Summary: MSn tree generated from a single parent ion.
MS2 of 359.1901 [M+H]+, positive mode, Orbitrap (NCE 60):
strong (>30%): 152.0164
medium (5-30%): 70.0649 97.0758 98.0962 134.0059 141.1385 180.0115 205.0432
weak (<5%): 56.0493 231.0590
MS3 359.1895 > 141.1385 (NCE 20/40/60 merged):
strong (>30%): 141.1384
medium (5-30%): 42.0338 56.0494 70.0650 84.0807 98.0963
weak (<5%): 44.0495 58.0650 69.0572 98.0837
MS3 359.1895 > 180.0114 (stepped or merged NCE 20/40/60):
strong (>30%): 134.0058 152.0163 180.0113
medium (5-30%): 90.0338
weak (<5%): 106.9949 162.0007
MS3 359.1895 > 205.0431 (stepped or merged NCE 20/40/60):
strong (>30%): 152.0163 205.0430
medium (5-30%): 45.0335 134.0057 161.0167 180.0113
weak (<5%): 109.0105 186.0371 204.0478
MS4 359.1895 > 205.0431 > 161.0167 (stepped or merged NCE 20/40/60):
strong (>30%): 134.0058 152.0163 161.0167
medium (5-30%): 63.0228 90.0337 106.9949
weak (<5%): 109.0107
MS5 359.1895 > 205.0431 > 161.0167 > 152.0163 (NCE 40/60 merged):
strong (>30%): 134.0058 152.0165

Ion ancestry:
C19H27N4OS+ -(C11H10N2OS)-> C8H17N2+
C19H27N4OS+ -(C9H18N2)-> C10H9N2OS+ -(C2H4O)-> C8H5N2S+
1. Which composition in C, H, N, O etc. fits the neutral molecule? C19H26N4OS
2. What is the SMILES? CC(C)N1CCN(C2CCN(C(=O)c3nccc4ccsc34)C2)CC1
